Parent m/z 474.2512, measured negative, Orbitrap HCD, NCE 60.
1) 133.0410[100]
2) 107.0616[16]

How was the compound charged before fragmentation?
[M-H]-
Theoretical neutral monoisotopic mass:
475.2583
Formula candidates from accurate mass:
C27H33N5O3 (+0.3 ppm), C19H43ClN3O6P (+1.4 ppm), C18H42ClN5O5S (-2.2 ppm), C17H40ClFN7O3P (-3.8 ppm), C27H36ClF2N3 (+4.0 ppm); 62 CHNOPSFCl formulas within 5 ppm
What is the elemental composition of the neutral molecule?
C27H33N5O3
What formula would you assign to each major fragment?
133.0410 C7H5N2O-, 107.0616 C6H7N2-
Resolved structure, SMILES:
O=C(CN1CCCCCC1)Nc1cccc(NC(=O)C2CCN(c3nc4ccccc4o3)CC2)c1
